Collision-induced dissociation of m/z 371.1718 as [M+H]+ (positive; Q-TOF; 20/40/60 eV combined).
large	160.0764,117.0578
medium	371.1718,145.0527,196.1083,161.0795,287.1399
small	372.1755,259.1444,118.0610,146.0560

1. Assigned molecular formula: C19H22N4O4
2. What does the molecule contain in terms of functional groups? amide; methoxy; benzene ring; indole; pyrrolidine
3. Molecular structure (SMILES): COc1ccc2c(ccn2CC(=O)N2CC(OC)CC2c2nnc(C)o2)c1
